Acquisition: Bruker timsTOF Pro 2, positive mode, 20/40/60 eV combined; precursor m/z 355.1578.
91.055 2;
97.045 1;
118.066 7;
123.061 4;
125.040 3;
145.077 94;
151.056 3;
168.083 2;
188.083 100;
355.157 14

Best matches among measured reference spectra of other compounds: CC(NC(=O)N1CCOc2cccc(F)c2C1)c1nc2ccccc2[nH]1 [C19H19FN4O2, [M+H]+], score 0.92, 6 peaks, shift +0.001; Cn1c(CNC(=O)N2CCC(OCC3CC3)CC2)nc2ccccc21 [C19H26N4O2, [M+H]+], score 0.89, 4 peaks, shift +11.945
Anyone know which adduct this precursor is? [M+H]+
Empirical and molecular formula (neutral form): C19H19FN4O2
Formula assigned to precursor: C19H20FN4O2+
Which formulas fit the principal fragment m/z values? 151.056 C9H8FO+; 123.061 C8H8F+
Structure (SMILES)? c1c(F)ccc2c1OCCN(C(=O)NCc1nc3c(C)cccc3[nH]1)C2
